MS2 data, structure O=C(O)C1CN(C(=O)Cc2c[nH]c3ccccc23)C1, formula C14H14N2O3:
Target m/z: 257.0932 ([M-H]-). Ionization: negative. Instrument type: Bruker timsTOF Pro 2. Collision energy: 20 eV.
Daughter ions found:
100.040   1.00 <C4H6NO2->
128.050   0.11 <C9H6N->
130.067   0.09 <C9H8N->
156.046   0.19 <C10H6NO->
213.104   0.63 <C13H13N2O->
257.092   0.35 <C14H13N2O3->
CCS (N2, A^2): 166.4
